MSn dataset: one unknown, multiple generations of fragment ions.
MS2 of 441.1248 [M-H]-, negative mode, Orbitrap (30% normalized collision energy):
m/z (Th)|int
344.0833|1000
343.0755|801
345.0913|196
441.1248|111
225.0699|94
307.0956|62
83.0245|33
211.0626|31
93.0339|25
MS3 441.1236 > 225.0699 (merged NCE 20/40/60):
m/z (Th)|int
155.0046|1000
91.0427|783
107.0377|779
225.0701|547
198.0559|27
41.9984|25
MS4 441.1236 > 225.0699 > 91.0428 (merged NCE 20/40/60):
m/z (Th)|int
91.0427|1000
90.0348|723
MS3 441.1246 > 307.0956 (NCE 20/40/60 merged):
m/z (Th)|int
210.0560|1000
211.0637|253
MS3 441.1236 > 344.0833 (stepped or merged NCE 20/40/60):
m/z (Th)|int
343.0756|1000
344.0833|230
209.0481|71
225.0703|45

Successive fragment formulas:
C21H21N4O5S- -(C11H8N2O3)-> C10H13N2O2S- -(C4H8NO2S)-> C6H5N-
C21H21N4O5S- -(C4H5N2O)-> C17H16N2O4S-
1. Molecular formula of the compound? C21H22N4O5S
2. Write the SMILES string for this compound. Cc1nc(COc2ccc(C(=O)Nc3ccc(S(=O)(=O)N(C)C4CC4)cc3)cc2)no1
